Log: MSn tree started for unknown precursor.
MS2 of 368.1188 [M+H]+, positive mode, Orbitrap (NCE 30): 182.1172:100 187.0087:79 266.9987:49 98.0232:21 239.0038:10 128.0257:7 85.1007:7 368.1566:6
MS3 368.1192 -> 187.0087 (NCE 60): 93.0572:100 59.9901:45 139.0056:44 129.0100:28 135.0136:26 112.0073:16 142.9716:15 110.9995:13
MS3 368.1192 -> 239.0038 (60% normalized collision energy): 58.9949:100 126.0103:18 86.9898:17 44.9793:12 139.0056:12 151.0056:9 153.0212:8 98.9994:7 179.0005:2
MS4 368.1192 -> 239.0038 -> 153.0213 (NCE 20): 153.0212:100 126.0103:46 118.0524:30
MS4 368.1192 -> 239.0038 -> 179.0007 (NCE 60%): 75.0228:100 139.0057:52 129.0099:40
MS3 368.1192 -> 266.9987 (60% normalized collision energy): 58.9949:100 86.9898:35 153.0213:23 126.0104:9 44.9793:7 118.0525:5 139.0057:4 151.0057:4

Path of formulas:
C17H23ClN3O2S+ -(C10H15NO2)-> C7H8ClN2S+
C17H23ClN3O2S+ -(C7H15NO)-> C10H8ClN2OS+ -(C3H2OS)-> C7H6ClN2+
C17H23ClN3O2S+ -(C7H15NO)-> C10H8ClN2OS+ -(C2H4S)-> C8H4ClN2O+
C17H23ClN3O2S+ -(C6H15N)-> C11H8ClN2O2S+
{"formula": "C17H22ClN3O2S", "smiles": "CCCCCCNC(=O)CC1SC(Nc2ccc(Cl)cc2)=NC1=O"}
